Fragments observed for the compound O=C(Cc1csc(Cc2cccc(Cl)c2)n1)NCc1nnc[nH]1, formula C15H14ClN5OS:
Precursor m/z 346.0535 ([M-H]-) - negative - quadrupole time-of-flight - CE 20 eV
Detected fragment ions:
TALL, >30%: 97.053, 123.031, 222.015, 346.054
MEDIUM, 5-30%: 247.994
SHORT, <5%: 81.034
